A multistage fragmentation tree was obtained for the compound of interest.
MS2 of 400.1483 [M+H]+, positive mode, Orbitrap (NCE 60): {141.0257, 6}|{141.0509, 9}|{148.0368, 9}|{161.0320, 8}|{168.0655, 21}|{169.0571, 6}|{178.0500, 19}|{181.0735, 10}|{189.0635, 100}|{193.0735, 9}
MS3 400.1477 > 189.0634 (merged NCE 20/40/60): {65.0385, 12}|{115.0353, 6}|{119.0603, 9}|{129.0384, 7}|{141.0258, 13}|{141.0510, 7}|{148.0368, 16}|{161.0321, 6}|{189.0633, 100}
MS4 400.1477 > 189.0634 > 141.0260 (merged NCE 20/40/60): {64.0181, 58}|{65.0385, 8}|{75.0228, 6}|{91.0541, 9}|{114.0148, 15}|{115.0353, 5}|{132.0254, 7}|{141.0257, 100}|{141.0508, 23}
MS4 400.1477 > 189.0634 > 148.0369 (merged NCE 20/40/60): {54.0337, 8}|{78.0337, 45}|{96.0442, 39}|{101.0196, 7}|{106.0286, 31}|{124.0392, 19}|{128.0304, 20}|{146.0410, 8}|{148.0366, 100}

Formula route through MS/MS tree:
C18H21F3N3O4+ -(C10H13NO4)-> C8H8F3N2+ -(C2H5F)-> C6H3F2N2+
C18H21F3N3O4+ -(C10H13NO4)-> C8H8F3N2+ -(C2H3N)-> C6H5F3N+
Formula	C18H20F3N3O4
Smiles	COc1cc(NC(=O)Cn2nc(C(F)(F)F)c3c2CCC3)cc(OC)c1OC
